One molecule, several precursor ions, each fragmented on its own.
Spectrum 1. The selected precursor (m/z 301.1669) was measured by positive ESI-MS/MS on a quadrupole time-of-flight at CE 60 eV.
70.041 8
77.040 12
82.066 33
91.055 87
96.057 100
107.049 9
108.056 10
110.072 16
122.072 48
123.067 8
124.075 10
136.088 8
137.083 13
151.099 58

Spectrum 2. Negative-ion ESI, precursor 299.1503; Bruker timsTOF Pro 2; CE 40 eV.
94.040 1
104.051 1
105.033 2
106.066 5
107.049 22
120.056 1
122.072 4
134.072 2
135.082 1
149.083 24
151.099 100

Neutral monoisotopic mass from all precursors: 300.1596 from 301.1669 as [M+H]+, 300.1576 from 299.1503 as [M-H]-.
Q: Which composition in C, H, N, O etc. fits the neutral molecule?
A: C16H20N4O2
Q: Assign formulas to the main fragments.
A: from the [M-H]- precursor, 151.099 C7H11N4-, 149.083 C7H9N4-, 122.072 C6H8N3-, 107.049 C7H7O-, 106.066 C7H8N-
Q: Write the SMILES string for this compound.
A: Cc1ccc(OCC(=O)N2CCC(c3nnc[nH]3)CC2)cc1
